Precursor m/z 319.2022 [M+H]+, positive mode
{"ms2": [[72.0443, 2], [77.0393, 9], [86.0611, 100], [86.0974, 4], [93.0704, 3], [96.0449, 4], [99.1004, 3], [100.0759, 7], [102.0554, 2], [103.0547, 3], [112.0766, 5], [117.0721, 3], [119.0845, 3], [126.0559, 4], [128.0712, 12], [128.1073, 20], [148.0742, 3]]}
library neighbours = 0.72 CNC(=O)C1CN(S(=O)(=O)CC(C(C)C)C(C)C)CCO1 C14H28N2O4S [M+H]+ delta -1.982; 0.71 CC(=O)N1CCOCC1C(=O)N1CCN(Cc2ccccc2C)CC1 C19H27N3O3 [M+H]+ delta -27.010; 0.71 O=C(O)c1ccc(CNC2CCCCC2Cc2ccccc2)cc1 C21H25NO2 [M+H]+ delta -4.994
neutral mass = 318.1943
formula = C18H26N2O3
fragments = 128.1073 C7H14NO+; 128.0712 C6H10NO2+; 100.0759 C5H10NO+; 86.0611 C4H8NO+; 77.0393 C6H5+
diagnostic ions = 100.0759 = methylene-morpholinium; 77.0393 = phenyl
groups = amide; tertiary amine; benzene ring; morpholine
smiles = Cc1ccc2c(c1)CN(C(=O)C1CN(C(C)C)CCO1)CCO2
instrument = Bruker timsTOF Pro 2
collision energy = 60 eV
ccs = 179.4
